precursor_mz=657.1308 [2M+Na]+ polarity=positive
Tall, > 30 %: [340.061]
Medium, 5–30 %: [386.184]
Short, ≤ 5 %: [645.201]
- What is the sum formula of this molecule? C16H15NO4S
- What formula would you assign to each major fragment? 340.061 C16H15NNaO4S+
- Which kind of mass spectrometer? Bruker timsTOF Pro 2
- Which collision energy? stepped 20/40/60 eV
- CCS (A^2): 233.8
